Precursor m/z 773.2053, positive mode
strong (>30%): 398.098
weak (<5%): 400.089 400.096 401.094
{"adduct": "[2M+Na]+", "neutral_mass": "375.1075", "formula": "C18H21N3O2S2", "rdbe": "10", "instrument": "Bruker timsTOF Pro 2", "collision_energy": "40 eV", "ccs": "274.6"}
